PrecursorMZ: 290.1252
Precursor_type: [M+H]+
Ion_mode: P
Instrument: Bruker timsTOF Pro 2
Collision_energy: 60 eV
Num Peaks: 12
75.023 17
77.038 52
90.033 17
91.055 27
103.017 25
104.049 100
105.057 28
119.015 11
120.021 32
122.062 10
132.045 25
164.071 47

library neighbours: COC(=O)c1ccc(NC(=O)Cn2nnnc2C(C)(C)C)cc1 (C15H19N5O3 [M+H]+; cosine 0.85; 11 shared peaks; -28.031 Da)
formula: C13H15N5O3
precursor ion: C13H16N5O3+
rdbe: 9
smiles: CCc1nnnn1CC(=O)Nc1ccc(C(=O)OC)cc1
